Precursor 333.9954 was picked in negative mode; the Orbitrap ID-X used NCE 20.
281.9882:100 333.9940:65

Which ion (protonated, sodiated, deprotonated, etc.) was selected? [M-H]-. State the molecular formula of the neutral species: C15H8Cl2FN3O. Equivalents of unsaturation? 12. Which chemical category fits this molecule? Benzene and substituted derivatives / Phenylhydrazines. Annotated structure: N#CC(=NNc1ccc(F)c(Cl)c1)C(=O)c1ccc(Cl)cc1. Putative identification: SC99.
